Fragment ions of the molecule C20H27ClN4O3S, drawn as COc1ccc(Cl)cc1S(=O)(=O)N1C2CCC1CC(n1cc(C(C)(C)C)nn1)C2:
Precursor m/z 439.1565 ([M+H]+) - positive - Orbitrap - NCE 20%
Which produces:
#1 93.0695:72
#2 151.0745:70
#3 314.0617:544
#4 439.1565:999
